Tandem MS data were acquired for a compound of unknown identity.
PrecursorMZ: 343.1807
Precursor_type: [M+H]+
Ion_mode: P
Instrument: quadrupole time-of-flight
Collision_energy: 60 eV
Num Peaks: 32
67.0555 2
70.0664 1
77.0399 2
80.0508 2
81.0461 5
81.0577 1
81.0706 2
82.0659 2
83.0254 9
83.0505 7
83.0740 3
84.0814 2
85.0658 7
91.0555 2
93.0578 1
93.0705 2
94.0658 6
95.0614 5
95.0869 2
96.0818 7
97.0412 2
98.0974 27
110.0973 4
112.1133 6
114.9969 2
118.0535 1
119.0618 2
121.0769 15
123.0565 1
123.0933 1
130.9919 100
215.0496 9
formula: C15H26N4O3S
groups: primary amine; sulfonamide; piperidine; pyrazole
smiles: CC1CCCN(S(=O)(=O)c2cnn(C3CCOCC3)c2)C1CN
